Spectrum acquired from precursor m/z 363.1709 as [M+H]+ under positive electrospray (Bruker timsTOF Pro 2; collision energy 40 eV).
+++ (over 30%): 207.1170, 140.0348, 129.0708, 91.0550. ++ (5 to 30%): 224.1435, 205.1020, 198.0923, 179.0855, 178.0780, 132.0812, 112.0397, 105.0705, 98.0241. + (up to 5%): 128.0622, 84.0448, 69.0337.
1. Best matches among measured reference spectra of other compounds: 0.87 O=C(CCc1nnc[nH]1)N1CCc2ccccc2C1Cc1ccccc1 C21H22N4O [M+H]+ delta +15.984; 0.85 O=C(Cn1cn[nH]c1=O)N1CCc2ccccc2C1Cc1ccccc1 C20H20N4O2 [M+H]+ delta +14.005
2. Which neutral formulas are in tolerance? C22H22N2O3 (+1.6 ppm), C9H25Cl2FN10 (+3.2 ppm), C15H30F3O2PS (-5.5 ppm); 76 CHNOPSFCl formulas within 10 ppm
3. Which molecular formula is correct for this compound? C22H22N2O3
4. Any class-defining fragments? 91.0550 = benzyl/tropylium
5. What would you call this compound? 3-[2-(1-benzyl-1,2,3,4-tetrahydroisoquinolin-2-yl)-2-oxoethyl]pyrrolidine-2,5-dione
6. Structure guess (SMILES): c1ccccc1CC1c2ccccc2CCN1C(=O)CC1CC(=O)NC1=O
